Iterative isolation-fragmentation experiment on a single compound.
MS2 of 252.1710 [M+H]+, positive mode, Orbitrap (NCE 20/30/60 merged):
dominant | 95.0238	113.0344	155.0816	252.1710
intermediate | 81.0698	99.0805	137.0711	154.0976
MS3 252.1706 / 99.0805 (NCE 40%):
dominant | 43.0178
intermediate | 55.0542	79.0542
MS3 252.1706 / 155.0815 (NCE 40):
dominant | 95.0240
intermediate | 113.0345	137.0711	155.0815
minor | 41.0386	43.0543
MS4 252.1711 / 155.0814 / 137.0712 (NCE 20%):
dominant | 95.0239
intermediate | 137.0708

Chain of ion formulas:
C13H22N3O2+, minus C7H11N3O gives C6H11O+
1. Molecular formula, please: C13H21N3O2
2. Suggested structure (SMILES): CC(C)n1ccc(C(=O)NCC2CCCCO2)n1
